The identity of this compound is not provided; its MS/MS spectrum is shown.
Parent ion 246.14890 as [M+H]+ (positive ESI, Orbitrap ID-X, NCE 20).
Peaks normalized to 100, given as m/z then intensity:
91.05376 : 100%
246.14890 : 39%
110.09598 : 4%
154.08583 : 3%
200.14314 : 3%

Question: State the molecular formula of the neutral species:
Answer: C15H19NO2
Question: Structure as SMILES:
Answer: O=C(OCc1ccccc1)C1CC2CCCC2N1
